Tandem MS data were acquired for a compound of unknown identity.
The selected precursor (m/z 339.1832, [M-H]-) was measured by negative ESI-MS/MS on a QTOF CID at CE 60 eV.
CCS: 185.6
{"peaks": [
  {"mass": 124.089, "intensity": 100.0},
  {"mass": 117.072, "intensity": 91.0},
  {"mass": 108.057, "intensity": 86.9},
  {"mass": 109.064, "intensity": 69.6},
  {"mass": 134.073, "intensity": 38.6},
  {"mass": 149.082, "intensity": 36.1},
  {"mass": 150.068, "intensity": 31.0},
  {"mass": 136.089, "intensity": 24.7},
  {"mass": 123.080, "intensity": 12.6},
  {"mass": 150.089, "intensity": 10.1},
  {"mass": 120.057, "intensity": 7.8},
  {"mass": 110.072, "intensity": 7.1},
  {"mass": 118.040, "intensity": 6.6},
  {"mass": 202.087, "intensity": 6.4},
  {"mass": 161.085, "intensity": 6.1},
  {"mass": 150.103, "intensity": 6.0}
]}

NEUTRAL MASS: 340.1899
PRECURSOR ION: C19H23N4O2-
FRAGMENTS: 124.089 C6H10N3-; 117.072 C9H9-; 108.057 C5H6N3-
FORMULA: C19H24N4O2
RDBE: 10
GROUPS: amide; benzene ring; morpholine
SMILES: CC(C)c1n[nH]c(C2CN(C(=O)c3ccc4c(c3)CCC4)CCO2)n1
NAME: 4-(2,3-dihydro-1H-indene-5-carbonyl)-2-[3-(propan-2-yl)-1H-1,2,4-triazol-5-yl]morpholine
